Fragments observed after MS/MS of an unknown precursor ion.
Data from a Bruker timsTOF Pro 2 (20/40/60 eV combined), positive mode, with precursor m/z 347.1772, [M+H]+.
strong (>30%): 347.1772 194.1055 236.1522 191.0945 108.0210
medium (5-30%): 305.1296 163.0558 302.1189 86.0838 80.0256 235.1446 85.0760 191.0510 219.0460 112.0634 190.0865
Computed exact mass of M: 346.1693. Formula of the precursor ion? C19H24FN2O3+. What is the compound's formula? C19H23FN2O3. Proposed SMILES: CC1CN(C(=O)c2ccc(COc3ccccc3F)o2)CC1N(C)C.
